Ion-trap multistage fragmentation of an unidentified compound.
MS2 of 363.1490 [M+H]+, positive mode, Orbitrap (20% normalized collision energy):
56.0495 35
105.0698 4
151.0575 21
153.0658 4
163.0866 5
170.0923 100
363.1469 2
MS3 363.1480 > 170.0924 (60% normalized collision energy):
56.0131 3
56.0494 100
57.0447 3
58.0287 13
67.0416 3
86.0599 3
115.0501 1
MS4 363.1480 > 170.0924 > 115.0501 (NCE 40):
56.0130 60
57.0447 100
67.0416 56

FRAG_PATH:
C17H23N4O3S+ -(C10H11NOS)-> C7H12N3O2+ -(C3H5N)-> C4H7N2O2+
- Formula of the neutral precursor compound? C17H22N4O3S
- Inferred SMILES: CSCc1cccc(CNC(=O)NC2CCOC2c2nc(C)no2)c1
